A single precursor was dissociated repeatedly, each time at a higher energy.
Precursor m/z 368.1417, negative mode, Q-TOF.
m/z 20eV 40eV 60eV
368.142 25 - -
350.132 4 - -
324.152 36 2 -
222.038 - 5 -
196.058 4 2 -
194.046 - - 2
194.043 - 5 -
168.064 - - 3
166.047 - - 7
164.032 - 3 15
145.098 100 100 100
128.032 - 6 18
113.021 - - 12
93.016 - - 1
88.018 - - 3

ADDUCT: [M-H]-
FRAGMENTS: 324.152 C16H20F2N3O2-, 164.032 C9H4F2N-, 145.098 C6H13N2O2-, 128.032 C6H4F2N-, 113.021 C6H3F2-
FORMULA: C17H21F2N3O4
SMILES: CN(C)CCN(CC(=O)O)C(=O)C1CCN(c2ccc(F)c(F)c2)C1=O
